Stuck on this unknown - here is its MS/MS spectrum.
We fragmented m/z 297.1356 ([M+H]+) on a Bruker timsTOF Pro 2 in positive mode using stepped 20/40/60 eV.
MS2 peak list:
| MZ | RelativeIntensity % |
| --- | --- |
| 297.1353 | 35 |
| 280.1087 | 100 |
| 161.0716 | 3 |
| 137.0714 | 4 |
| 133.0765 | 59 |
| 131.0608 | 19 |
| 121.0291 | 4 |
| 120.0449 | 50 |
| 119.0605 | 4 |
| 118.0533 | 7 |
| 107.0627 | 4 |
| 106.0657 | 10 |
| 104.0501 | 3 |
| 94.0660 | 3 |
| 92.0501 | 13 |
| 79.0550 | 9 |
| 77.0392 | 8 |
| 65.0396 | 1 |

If [M+H]+ is correct, the neutral compound is 297.1356 - 1.0073 = 296.1283 Da.
formula_candidates=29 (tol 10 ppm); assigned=C16H16N4O2; error=+3.4 ppm; rdbe=11
Interpreting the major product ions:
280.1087 C16H14N3O2+, loss of ammonia (H3N)
133.0765 C8H9N2+, loss of C8H8N2O2
131.0608 C8H7N2+, loss of C8H10N2O2
120.0449 C7H6NO+, loss of C9H11N3O
92.0501 C6H6N+, loss of C10H11N3O2
Proposed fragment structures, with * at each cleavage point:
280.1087 *C(=O)c1ccc(NC(=O)C2CCc3ncncc3C2)cc1
133.0765 *C1CCc2ncncc2C1
131.0608 *C1CCc2ncncc2C1
120.0449 *c1ccc(C(N)=O)cc1
The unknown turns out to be N-(4-carbamoylphenyl)-5,6,7,8-tetrahydroquinazoline-6-carboxamide; its formula is C16H16N4O2 and its SMILES is NC(=O)c1ccc(NC(=O)C2CCc3ncncc3C2)cc1.
